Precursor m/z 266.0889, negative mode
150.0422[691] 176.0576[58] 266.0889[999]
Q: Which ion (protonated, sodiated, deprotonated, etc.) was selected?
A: [M-H]-
Q: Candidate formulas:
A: C10H21NO3S2 (-0.4 ppm), C8H15F2N5OS (-1.4 ppm), C10H13N5O4 (-2.2 ppm), C10H16ClF2N3O (+4.4 ppm); 9 CHNOPSFCl formulas within 5 ppm
Q: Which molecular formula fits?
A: C10H13N5O4
Q: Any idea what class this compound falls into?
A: Nucleosides, nucleotides, and analogues > Purine nucleosides > Purine 2-deoxyribonucleosides
Q: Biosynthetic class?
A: Carbohydrates; Nucleosides; Purine nucleos(t)ides
Q: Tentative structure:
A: Nc1nc(=O)c2ncn(C3CC(O)C(CO)O3)c2[nH]1
Q: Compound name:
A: Deoxyguanosine
Q: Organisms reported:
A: Homo sapiens, Ctenodiscus crispatus
Q: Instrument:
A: Orbitrap ID-X
Q: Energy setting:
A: NCE 20%
